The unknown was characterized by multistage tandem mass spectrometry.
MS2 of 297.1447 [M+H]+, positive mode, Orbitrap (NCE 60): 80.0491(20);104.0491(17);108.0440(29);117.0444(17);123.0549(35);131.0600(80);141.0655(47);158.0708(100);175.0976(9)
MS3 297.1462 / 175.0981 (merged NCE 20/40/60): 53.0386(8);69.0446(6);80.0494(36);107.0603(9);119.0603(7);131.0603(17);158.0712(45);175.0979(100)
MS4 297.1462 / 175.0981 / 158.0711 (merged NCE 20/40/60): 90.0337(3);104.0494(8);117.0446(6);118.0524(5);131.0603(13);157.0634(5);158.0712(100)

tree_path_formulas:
C15H17N6O+, minus C6H6N2O gives C9H11N4+, minus H3N gives C9H8N3+
From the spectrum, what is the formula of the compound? C15H16N6O. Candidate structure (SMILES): CCc1cc(C(=O)NCc2cccnc2-n2ccnc2)n[nH]1.
